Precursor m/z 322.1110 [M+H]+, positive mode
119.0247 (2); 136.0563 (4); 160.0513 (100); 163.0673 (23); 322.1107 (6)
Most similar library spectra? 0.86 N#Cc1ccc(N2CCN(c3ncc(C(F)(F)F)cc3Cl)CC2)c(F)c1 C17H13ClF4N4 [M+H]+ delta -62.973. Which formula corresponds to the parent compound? C17H12FN5O. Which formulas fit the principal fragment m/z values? 163.0673 C9H8FN2+; 160.0513 C8H6N3O+. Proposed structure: O=C(Nc1ccc2nccn2c1)c1ccn(-c2ccc(F)cc2)n1. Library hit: 1-(4-fluorophenyl)-N-{imidazo[1,2-a]pyridin-6-yl}-1H-pyrazole-3-carboxamide. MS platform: Bruker timsTOF Pro 2. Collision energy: 40 eV.
